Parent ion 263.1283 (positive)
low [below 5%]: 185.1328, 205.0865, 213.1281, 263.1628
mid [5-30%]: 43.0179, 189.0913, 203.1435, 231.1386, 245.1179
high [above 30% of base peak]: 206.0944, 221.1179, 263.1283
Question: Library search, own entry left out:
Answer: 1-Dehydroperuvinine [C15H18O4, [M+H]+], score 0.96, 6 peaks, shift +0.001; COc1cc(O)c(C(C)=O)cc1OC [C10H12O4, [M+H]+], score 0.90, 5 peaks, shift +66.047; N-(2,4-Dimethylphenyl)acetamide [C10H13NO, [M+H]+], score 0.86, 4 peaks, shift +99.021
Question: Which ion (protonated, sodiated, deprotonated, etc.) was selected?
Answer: [M+H]+
Question: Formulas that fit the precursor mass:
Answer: C15H18O4 (+2.0 ppm), C12H19FO5 (-2.4 ppm), C8H15F5N4 (-2.5 ppm), C16H14N4 (-3.1 ppm); 6 CHNOPSFCl formulas within 5 ppm
Question: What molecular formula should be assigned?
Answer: C15H18O4
Question: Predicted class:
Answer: Organoheterocyclic compounds > Benzopyrans > 1-benzopyrans
Question: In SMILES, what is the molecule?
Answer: COc1c(C(C)=O)cc(OC)c2c1C=CC(C)(C)O2
Question: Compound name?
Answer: Ethanone, 1-(5,8-dimethoxy-2,2-dimethyl-2H-1-benzopyran-6-yl)-
Question: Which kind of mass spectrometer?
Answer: Orbitrap ID-X
Question: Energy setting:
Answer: NCE 20%
